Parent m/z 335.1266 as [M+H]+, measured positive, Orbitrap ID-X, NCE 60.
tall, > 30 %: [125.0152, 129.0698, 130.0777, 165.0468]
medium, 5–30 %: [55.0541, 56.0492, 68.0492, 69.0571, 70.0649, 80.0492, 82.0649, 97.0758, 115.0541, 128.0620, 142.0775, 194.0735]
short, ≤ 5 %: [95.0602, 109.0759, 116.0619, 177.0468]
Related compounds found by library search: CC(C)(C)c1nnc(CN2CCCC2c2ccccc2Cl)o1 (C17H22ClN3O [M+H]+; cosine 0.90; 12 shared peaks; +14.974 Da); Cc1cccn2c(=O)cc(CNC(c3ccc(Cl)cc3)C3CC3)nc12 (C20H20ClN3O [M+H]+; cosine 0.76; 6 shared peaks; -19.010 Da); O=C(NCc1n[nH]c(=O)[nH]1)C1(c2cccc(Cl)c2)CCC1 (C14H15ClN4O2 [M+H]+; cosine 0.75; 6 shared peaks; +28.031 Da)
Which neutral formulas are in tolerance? C16H19ClN4O2 (-1.0 ppm), C11H16F2N6O4 (-2.4 ppm), C15H23ClO6 (+3.0 ppm), C12H25F2O4PS (+4.2 ppm); 38 CHNOPSFCl formulas within 5 ppm
What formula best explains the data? C16H19ClN4O2
Q: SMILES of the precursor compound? O=C(O)Cn1cc(CCN2CCCC2c2cccc(Cl)c2)nn1
